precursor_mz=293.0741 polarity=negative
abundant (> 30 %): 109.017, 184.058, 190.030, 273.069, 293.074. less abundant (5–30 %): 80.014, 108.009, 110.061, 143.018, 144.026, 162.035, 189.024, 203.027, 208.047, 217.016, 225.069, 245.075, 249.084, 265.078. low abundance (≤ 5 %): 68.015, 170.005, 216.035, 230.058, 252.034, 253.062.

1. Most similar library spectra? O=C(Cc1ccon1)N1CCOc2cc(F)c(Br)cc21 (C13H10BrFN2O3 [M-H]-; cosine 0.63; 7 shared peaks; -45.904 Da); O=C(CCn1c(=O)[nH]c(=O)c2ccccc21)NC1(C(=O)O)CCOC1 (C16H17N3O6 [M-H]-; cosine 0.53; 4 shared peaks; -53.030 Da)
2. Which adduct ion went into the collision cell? [M-H]-
3. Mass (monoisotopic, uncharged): 294.0816
4. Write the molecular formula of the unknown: C14H12F2N2O3
5. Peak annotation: 273.069 C14H10FN2O3-, 265.078 C13H11F2N2O2-, 190.030 C10H5FNO2-, 184.058 C9H8F2NO-, 109.017 C5H3NO2-
6. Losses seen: FH (hydrogen fluoride) to 273.069; CO (carbon monoxide) to 265.078
7. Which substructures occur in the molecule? amide; benzene ring; aryl fluoride
8. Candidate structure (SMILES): CC1CN(C(=O)Cc2ccon2)c2cc(F)c(F)cc2O1
9. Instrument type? Bruker timsTOF Pro 2
10. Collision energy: 20 eV
11. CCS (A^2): 170.0
